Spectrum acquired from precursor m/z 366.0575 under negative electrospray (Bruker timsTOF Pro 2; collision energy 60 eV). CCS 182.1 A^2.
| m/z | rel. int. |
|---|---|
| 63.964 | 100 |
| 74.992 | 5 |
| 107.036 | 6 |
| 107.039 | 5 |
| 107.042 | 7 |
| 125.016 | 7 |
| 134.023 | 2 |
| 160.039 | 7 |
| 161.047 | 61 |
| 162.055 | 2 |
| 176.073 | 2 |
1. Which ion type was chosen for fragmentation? [M-H]-
2. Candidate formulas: C12H15F2N3O6S (-0.5 ppm), C17H18ClNO4S (+0.7 ppm), C13H8F3N7O3 (+1.9 ppm), C26H9NO2 (+3.9 ppm), C14H15FN5O2PS (-5.5 ppm); 139 CHNOPSFCl formulas within 10 ppm
3. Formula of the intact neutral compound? C17H18ClNO4S
4. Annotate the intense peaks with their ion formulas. 161.047 C9H7NO2-; 125.016 C7H6Cl-; 63.964 O2S-
5. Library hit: 2-[(3-chlorophenyl)methanesulfonyl]-N-(2-methoxyphenyl)propanamide
6. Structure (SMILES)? COc1ccccc1NC(=O)C(C)S(=O)(=O)Cc1cccc(Cl)c1
